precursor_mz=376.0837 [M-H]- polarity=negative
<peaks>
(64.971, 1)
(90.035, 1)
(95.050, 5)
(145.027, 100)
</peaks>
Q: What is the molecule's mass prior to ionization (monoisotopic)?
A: 377.0909
Q: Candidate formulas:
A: C16H18F3NO4S (+0.3 ppm), C9H13ClF5N9 (+1.9 ppm), C15H16N5O5P (+5.5 ppm), C17H11N7O4 (+9.9 ppm); 129 CHNOPSFCl formulas within 10 ppm
Q: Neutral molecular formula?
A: C16H18F3NO4S
Q: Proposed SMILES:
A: CCc1ccc(C(COC)NS(=O)(=O)c2ccccc2C(F)(F)F)o1
Q: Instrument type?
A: Bruker timsTOF Pro 2
Q: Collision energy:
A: 60 eV
Q: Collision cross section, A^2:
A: 177.7
